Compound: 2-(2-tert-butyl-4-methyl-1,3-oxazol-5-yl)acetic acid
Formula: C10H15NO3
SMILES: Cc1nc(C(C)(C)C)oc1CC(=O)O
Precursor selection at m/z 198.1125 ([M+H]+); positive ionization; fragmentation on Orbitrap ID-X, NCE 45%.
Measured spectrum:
**Big peaks [over 30%]** 142.0496, 183.0888, 198.1123
**Mid-size peaks [5 to 30%]** 55.0176, 57.0696, 68.0492, 96.0440, 97.0519, 138.0911, 153.1145, 168.0653, 182.0810
**Small peaks [up to 5%]** 124.0389
